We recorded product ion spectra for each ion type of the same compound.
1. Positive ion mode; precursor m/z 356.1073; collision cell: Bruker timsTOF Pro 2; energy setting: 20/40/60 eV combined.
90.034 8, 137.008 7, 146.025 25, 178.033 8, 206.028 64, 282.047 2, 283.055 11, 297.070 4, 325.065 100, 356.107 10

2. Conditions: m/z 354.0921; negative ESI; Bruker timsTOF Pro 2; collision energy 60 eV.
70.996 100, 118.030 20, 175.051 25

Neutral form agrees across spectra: 355.1000 from 356.1073 as [M+H]+, 355.0994 from 354.0921 as [M-H]-.
Formula	C18H17N3O3S
Fragments	from the [M+H]+ precursor, 325.065 C17H13N2O3S+, 283.055 C15H11N2O2S+, 206.028 C10H8NO2S+, 178.033 C9H8NOS+, 146.025 C8H4NO2+
Smiles	CNC(=O)c1ccccc1NC(=O)c1sc(-c2ccc(C)o2)nc1C
